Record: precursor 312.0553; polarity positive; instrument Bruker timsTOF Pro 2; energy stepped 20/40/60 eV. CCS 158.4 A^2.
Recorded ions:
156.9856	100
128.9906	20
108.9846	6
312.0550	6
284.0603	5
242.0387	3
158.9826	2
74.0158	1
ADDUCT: [M+H]+
NEUTRAL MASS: 311.0473
PRECURSOR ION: C13H12ClFN3O3+
FRAGMENTS: 284.0603 C12H12ClFN3O2+, 156.9856 C7H3ClFO+, 128.9906 C6H3ClF+
NEUTRAL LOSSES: CO (carbon monoxide) to 284.0603
FORMULA: C13H11ClFN3O3
GROUPS: amide, benzene ring, morpholine, aryl fluoride, aryl chloride
SMILES: O=C(c1c(F)cccc1Cl)N1CCOC(c2ncon2)C1
